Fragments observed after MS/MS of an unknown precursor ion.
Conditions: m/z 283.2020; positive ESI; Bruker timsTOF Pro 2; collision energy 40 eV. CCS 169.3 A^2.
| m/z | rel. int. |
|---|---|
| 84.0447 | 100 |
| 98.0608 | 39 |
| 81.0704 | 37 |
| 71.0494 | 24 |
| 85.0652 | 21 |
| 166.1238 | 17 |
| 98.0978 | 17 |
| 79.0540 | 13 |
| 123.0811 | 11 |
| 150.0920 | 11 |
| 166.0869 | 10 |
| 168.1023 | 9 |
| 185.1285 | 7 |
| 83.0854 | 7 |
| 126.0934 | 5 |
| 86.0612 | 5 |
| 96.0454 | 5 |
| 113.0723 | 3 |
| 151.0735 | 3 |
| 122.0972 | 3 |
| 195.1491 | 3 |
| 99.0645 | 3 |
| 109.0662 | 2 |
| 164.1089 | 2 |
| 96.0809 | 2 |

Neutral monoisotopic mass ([M+H]+): 283.2020 - 1.0073 = 282.1947 Da
For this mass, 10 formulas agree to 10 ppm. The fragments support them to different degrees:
C8H26N8OS -1.1 ppm, 26%
C15H26N2O3 +1.3 ppm, 98%
C9H27N6O2P +5.0 ppm, 31%
C8H23FN8O2 +6.8 ppm, 38%
C13H23FN6 -7.4 ppm, 75%
The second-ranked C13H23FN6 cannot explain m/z 98.0608, whereas C15H26N2O3 assigns it as C5H8NO+.
Preferred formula C15H26N2O3 -- +1.3 ppm, RDBE 4, strongest fragment support.
Observed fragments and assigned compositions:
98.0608 C5H8NO+, loss of C10H19NO2
85.0652 C5H9O+, loss of C10H18N2O2
84.0447 C4H6NO+, loss of C11H21NO2
81.0704 C6H9+, loss of C9H18N2O3
71.0494 C4H7O+, loss of C11H20N2O2
Bond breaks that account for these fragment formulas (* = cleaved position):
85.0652 *C1(O)CCCC1
81.0704 *CC1(*)CCCC1
71.0494 *C1CCCO1
Best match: O=C1CCC(NCC2(O)CCCC2)C(C2CCCO2)N1 [C15H26N2O3]
